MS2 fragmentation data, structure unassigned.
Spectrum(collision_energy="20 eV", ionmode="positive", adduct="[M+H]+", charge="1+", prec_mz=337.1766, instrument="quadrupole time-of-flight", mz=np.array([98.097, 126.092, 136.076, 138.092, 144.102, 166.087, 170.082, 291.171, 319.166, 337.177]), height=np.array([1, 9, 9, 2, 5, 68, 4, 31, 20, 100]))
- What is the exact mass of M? 336.1685
- Write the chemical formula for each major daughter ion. 319.166 C17H23N2O4+, 291.171 C16H23N2O3+, 166.087 C9H12NO2+, 136.076 C8H10NO+, 126.092 C7H12NO+
- Which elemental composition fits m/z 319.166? C17H23N2O4+
- Which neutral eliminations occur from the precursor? H2O (water) to 319.166; CH2O2 (formic acid (or H2O + CO)) to 291.171
- What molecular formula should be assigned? C17H24N2O5
- Unsaturation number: 7
- Present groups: carboxylic acid; amide; piperidine
- Give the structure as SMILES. Cc1cc(C2(C(=O)N3CCC(C(=O)O)C(C)C3)CCOCC2)on1
